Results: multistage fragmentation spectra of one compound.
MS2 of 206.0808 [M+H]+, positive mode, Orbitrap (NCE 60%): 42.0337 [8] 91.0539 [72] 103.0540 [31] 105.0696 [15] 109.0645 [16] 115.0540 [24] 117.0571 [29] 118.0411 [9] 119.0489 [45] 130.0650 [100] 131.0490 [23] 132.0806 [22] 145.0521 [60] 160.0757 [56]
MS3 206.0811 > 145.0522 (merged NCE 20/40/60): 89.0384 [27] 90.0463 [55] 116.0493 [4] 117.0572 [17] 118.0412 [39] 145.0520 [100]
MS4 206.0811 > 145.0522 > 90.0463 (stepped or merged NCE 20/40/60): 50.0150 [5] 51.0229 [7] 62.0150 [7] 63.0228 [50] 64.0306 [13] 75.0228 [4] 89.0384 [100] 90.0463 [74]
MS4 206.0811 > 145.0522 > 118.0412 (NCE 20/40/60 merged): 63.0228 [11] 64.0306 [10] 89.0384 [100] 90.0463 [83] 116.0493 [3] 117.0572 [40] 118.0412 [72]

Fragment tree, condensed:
C11H12NO3+ -(C2H5O2)-> C9H7NO+ -(C2HNO)-> C7H6+
C11H12NO3+ -(C2H5O2)-> C9H7NO+ -(CHN)-> C8H6O+
- Empirical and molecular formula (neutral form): C11H11NO3
- Putative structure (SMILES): O=C(O)CN1CCc2ccccc2C1=O
